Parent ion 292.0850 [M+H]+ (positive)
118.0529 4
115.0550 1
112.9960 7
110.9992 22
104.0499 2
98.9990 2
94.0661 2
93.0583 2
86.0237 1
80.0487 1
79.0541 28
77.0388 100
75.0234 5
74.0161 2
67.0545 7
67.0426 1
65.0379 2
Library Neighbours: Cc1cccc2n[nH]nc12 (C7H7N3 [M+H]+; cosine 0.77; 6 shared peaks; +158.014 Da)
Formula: C14H14ClN3O2
Fragments: 110.9992 C6H4Cl+, 79.0541 C6H7+, 77.0388 C6H5+
Groups: alcohol, benzene ring, piperidine, pyrrolidine, aryl chloride
Name: [(1R,5S,6R)-3-[3-(3-chlorophenyl)-1,2,4-oxadiazol-5-yl]-3-azabicyclo[3.1.0]hexan-6-yl]methanol
Smiles: OCC1C2CN(c3nc(-c4cccc(Cl)c4)no3)CC12
Instrument: Bruker timsTOF Pro 2
Collision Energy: 60 eV
Ccs: 170.6
